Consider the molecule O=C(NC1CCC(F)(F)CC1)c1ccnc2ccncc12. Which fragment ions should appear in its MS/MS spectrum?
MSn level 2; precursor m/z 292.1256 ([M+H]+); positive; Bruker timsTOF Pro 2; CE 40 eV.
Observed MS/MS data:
129.0455 10
131.0612 12
157.0405 11 C9H5N2O+
159.0563 19 C9H7N2O+
174.0672 100 C9H8N3O+
200.0828 14 C11H10N3O+
272.1199 96 C15H15FN3O+
292.1264 21 C15H16F2N3O+
CCS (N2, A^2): 171.4
